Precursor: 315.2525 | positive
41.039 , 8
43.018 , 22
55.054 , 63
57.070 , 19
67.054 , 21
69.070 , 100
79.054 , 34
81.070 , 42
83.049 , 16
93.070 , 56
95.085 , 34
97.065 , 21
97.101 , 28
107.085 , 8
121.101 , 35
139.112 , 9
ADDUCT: [M+H]+
FORMULA: C18H34O4
FRAGMENTS: 121.101 C9H13+, 93.070 C7H9+, 81.070 C6H9+, 69.070 C5H9+, 55.054 C4H7+
RDBE: 2
SMILES: CCCCOC(=O)CCCCCCCCC(=O)OCCCC
NAME: Dibutyl sebacate
INSTRUMENT: Orbitrap ID-X
COLLISION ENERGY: 60% (normalized)
